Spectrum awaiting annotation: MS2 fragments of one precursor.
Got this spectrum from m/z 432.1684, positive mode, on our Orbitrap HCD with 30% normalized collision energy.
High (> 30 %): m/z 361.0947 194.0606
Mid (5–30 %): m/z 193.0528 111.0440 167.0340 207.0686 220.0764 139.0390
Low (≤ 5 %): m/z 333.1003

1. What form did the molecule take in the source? [M+H]+
2. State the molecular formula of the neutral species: C22H26ClN3O4
3. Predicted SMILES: O=C(COc1coc(CN2CCN(c3cccc(Cl)c3)CC2)cc1=O)N1CCCC1
